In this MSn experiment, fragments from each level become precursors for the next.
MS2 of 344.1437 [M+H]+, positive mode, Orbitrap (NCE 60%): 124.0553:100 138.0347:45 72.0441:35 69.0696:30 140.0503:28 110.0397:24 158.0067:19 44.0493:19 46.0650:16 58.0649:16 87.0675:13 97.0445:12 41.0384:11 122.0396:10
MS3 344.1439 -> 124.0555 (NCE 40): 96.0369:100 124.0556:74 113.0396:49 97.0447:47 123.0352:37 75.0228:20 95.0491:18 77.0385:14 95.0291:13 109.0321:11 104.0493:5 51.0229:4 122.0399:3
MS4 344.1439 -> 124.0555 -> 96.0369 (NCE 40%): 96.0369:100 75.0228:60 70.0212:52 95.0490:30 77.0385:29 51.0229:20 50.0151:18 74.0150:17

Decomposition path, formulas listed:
C15H23FN3O3S+ -(C8H16N2O3S)-> C7H7FN+ -(CH2N)-> C6H5F+
Which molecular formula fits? C15H22FN3O3S
SMILES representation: CC1CC(NS(=O)(=O)c2cc(F)ccc2NCC(=O)N(C)C)C1
